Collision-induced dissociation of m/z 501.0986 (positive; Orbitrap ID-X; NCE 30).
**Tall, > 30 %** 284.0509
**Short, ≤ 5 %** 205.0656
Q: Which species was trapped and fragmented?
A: [M+H]+
Q: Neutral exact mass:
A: 500.0897
Q: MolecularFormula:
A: C21H20ClF3N4O3S
Q: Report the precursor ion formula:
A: C21H21ClF3N4O3S+
Q: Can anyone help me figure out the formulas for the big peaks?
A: 284.0509 C13H15ClNO2S+
Q: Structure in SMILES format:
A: CS(=O)(=O)CCCn1c(Cn2c(=O)n(CC(F)(F)F)c3ccncc32)cc2cc(Cl)ccc21
Q: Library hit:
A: Rilematovir
